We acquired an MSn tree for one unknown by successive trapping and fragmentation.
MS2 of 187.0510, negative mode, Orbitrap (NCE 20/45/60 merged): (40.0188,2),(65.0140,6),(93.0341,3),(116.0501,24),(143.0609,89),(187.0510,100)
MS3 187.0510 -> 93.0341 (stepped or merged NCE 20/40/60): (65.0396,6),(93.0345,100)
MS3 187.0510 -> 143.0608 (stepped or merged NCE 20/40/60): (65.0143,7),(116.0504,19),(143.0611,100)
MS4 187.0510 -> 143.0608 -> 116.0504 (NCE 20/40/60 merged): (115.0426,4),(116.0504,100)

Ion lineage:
C10H7N2O2- -(C4H2N2O)-> C6H5O-
C10H7N2O2- -(CO2)-> C9H7N2- -(CHN)-> C8H6N-
1. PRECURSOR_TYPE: [M-H]-
2. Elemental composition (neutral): C10H8N2O2
3. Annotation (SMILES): O=C(O)c1ccc(-c2cnc[nH]2)cc1
4. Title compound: 4-(1H-Imidazol-4-yl)benzoic Acid
